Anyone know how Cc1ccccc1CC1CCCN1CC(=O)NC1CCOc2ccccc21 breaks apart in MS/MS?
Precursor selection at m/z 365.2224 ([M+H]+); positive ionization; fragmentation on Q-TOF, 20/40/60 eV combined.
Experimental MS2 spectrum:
large, above 30% of base peak: [105.0708 [C8H9+]; 133.0658 [C9H9O+]; 188.1442 [C13H18N+]; 365.2234 [C23H29N2O2+]]
medium, 5-30%: [77.0390 [C6H5+]; 79.0547 [C6H7+]; 103.0552 [C8H7+]; 233.1655 [C14H21N2O+]]
small, below 5%: [70.0655 [C4H8N+]]
CCS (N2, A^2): 190.2
